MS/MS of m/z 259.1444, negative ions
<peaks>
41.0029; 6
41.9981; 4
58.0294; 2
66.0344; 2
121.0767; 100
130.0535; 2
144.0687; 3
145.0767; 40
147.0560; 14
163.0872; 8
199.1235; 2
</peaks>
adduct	[M-H]-
formula	C15H20N2O2
precursor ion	C15H19N2O2-
fragments	147.0560 C8H7N2O-, 145.0767 C9H9N2-, 121.0767 C7H9N2-
rdbe	7
groups	amide; benzene ring
smiles	CC(=O)Nc1cccc(NC(=O)C2CC2(C)C)c1C
instrument	Orbitrap ID-X
collision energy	NCE 60%
